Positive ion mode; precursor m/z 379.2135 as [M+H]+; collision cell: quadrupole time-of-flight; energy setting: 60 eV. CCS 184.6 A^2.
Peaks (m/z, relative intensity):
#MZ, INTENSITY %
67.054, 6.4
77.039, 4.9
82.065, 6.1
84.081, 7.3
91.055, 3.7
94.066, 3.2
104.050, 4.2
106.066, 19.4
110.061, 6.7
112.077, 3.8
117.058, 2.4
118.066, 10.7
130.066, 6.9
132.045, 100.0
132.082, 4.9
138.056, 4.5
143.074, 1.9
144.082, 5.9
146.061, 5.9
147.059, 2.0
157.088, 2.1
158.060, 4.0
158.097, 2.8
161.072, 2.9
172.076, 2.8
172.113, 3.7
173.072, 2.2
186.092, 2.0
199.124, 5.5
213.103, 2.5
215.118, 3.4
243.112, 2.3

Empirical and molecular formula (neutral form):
C22H26N4O2
Structural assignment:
NC(=O)N1CCC(C(=O)Nc2ccccc2CN2CCc3ccccc32)CC1
